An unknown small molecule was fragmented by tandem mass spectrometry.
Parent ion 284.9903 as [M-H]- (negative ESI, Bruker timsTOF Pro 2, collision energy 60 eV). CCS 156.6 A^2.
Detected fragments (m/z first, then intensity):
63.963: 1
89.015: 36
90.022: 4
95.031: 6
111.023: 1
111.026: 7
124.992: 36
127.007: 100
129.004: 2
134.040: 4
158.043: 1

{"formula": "C11H8ClFN2O2S", "smiles": "O=S(=O)(Nc1ccc(Cl)cn1)c1ccc(F)cc1", "name": "N-(5-chloropyridin-2-yl)-4-fluorobenzene-1-sulfonamide"}
